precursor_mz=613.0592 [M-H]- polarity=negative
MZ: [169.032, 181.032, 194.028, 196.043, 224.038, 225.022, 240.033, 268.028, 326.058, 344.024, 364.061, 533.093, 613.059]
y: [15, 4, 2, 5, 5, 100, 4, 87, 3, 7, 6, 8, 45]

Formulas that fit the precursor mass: C16H18F3N10O9PS (-0.6 ppm), C31H18Cl2F2N6S (+1.0 ppm), C29H24Cl2N2O7S (-2.7 ppm), C18H21Cl2FN8O11 (-4.3 ppm); 589 CHNOPSFCl formulas within 5 ppm
Formula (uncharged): C29H24Cl2N2O7S
Predicted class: Organic acids and derivatives > Carboxylic acids and derivatives > Amino acids, peptides, and analogues
Substructure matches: carboxylic acid, amide, sulfone, benzene ring, furan, aryl chloride
Proposed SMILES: c12cc(Cl)c(C(=O)NC(Cc3cccc(S(C)(=O)=O)c3)C(=O)O)c(Cl)c1CCN(C(=O)c1ccc3ccoc3c1)C2
Proposed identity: Lifitegrast
Which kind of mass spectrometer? Orbitrap ID-X
CE: NCE 20%
